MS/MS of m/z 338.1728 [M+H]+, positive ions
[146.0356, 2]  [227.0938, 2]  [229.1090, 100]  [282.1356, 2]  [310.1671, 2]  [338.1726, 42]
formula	C17H19N7O
fragments	229.1090 C12H13N4O+
rdbe	12
smiles	O=C(c1ccc2nncn2c1)N1CCCC1Cn1cc(C2CC2)nn1
name	4-cyclopropyl-1-{[(2S)-1-{[1,2,4]triazolo[4,3-a]pyridine-6-carbonyl}pyrrolidin-2-yl]methyl}-1H-1,2,3-triazole
instrument	Bruker timsTOF Pro 2
collision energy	20 eV
ccs	181.0
